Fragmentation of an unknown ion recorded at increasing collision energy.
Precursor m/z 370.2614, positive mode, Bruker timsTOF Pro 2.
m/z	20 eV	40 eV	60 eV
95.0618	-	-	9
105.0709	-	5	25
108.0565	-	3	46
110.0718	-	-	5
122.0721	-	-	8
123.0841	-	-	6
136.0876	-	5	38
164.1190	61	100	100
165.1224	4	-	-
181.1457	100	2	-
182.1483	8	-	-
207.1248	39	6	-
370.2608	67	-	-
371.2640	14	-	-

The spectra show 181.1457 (C9H17N4+) as the strongest signal at low energy, with 164.1190 (C9H14N3+) taking its place at high energy.
1. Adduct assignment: [M+H]+
2. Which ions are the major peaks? 207.1248 C10H15N4O+; 181.1457 C9H17N4+; 164.1190 C9H14N3+; 136.0876 C7H10N3+; 108.0565 C5H6N3+; 105.0709 C8H9+
3. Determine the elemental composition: C21H31N5O
4. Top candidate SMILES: C1(NC(=O)NC(C)(C)Cc2ccccc2C)CCCN(c2cnn(C)c2)C1
5. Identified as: 3-[2-methyl-1-(2-methylphenyl)propan-2-yl]-1-[1-(1-methyl-1H-pyrazol-4-yl)piperidin-3-yl]urea
